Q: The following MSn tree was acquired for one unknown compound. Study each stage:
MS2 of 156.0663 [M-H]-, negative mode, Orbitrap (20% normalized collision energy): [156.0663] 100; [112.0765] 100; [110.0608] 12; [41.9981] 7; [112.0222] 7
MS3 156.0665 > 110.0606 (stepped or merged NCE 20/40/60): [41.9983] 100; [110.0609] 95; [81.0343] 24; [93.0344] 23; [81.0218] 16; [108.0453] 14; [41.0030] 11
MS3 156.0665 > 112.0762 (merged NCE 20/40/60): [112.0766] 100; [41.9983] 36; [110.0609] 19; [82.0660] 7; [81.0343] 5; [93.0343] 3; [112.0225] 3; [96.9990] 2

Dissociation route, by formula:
C7H10NO3- -(CH2O2)-> C6H8NO-
C7H10NO3- -(CO2)-> C6H10NO-
1. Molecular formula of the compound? C7H11NO3
2. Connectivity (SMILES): O=C(O)CC1CCC(=O)NC1
